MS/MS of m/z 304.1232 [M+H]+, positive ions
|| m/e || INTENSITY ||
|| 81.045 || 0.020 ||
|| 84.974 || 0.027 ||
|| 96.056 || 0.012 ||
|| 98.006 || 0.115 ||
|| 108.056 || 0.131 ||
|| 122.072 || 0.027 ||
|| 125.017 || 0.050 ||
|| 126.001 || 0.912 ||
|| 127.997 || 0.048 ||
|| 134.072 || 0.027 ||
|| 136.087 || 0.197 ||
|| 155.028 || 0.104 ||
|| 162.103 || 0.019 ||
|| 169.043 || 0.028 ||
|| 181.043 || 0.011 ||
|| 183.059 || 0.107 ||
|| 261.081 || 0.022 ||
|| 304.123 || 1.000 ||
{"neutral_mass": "303.1154", "formula": "C14H17N5OS", "precursor_ion": "C14H18N5OS+", "smiles": "Cc1nc(C(=O)N2CCCN(c3cccnn3)CC2)cs1", "instrument": "Bruker timsTOF Pro 2", "collision_energy": "stepped 20/40/60 eV", "ccs": "162.7"}
